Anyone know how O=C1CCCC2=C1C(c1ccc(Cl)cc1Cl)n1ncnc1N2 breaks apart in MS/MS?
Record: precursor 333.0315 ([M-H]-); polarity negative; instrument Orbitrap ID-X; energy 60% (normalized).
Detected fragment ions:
strong (>30%): 187.0615
medium (5-30%): 66.0091 82.0278 90.0343 118.0292 133.0512 145.0512 159.0667 160.0507
weak (<5%): 145.0404 169.0522
